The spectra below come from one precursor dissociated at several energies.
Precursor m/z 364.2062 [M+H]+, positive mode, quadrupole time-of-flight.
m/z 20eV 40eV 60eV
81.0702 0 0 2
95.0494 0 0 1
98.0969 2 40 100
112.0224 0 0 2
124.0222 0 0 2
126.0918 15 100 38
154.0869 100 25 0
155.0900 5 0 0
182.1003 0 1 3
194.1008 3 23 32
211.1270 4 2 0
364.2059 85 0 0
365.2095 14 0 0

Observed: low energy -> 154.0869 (C8H12NO2+) base peak; high energy -> 98.0969 (C6H12N+) base peak.
{"formula": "C19H29N3O2S", "smiles": "O=C(CN1CCCCCC1=O)NCCc1nc(C2CCCCC2)cs1"}
